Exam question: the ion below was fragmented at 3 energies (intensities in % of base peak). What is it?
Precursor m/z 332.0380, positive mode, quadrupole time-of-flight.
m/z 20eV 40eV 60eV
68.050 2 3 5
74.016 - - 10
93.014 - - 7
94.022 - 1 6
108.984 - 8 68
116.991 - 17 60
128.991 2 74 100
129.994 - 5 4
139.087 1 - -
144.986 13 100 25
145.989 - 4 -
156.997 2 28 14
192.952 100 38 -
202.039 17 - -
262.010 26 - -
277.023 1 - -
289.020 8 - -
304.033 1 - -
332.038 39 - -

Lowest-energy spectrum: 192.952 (C6H3ClFO2S+) on top. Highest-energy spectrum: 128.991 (C6H3ClF+) on top.
{"adduct": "[M+H]+", "fragments": "262.010 C10H10ClFNO2S+, 202.039 C5H8N5O2S+, 192.952 C6H3ClFO2S+, 128.991 C6H3ClF+, 108.984 C6H2Cl+", "formula": "C11H11ClFN5O2S", "smiles": "O=S(=O)(c1ccc(Cl)cc1F)N1CCC(c2nn[nH]n2)C1"}
